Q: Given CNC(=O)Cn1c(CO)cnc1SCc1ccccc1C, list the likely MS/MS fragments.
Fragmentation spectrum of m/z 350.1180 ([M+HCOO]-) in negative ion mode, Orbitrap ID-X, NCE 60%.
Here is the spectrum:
44.998;1.00 57.975;0.43 81.045;0.03(C4H5N2-) 98.006;0.04 111.001;0.18(C4H3N2S-) 112.009;0.05(C4H4N2S-) 125.017;0.04(C5H5N2S-) 126.996;0.04(C4H3N2OS-)
136.051;0.08(C6H6N3O-) 137.042;0.06(C8H9S-) 138.996;0.34(C5H3N2OS-) 141.012;0.05(C5H5N2OS-) 166.991;0.06(C6H3N2O2S-) 170.038;0.27(C6H8N3OS-) 182.038;0.15(C7H8N3OS-) 198.033;0.13
